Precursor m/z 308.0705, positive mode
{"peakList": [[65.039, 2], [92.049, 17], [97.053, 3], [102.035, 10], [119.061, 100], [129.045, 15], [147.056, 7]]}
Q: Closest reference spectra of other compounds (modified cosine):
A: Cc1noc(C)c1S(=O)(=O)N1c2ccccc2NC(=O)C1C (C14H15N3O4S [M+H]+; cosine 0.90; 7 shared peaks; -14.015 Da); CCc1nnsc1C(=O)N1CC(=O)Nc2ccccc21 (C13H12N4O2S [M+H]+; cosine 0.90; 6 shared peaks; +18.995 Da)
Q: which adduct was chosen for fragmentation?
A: [M+H]+
Q: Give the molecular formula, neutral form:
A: C13H13N3O4S
Q: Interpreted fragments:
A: 129.045 C8H5N2+, 119.061 C7H7N2+, 92.049 C6H6N+
Q: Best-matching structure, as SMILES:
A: Cc1noc(C)c1S(=O)(=O)N1CC(=O)Nc2ccccc21
Q: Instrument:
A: Bruker timsTOF Pro 2
Q: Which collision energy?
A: 60 eV
Q: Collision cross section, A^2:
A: 158.0
